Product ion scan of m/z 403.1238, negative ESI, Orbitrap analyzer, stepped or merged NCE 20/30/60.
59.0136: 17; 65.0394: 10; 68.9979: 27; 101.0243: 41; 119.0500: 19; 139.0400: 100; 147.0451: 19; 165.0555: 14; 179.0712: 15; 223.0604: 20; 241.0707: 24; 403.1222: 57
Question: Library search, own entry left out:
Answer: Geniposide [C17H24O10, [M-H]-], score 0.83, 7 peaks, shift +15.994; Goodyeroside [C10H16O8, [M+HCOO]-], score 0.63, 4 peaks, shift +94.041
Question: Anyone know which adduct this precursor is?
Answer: [M-H]-
Question: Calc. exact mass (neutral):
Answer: 404.1319
Question: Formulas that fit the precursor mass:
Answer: C16H25ClF4N2OS (-0.4 ppm), C17H24O11 (-1.9 ppm), C16H27F3O4S2 (+2.0 ppm), C21H25ClN2O2S (-3.6 ppm); 85 CHNOPSFCl formulas within 5 ppm
Question: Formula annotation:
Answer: C17H24O11
Question: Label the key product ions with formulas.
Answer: 139.0400 C7H7O3-, 101.0243 C4H5O3-, 68.9979 C3HO2-
Question: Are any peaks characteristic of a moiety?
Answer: 59.0136 = acetate or sugar cross-ring ion
Question: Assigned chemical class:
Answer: Prenol lipids / Terpene glycosides
Question: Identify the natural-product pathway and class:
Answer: Terpenoids > Monoterpenoids
Question: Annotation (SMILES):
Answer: COC(=O)C1=COC(OC2OC(CO)C(O)C(O)C2O)C2C(C(=O)O)CCC12
Question: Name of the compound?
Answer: 11-Methylforsythide
Question: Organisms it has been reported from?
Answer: Forsythia europaea
